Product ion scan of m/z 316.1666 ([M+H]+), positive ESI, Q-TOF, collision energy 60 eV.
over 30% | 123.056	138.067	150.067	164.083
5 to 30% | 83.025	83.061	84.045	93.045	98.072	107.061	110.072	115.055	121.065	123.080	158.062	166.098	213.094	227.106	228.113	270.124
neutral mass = 315.1583
precursor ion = C17H22N3O3+
fragments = 164.083 C8H10N3O+, 150.067 C7H8N3O+, 138.067 C6H8N3O+, 123.056 C6H7N2O+, 83.061 C4H7N2+
formula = C17H21N3O3
smiles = COc1cccc(C2CN(c3nc(C)cc(OC)n3)CCO2)c1
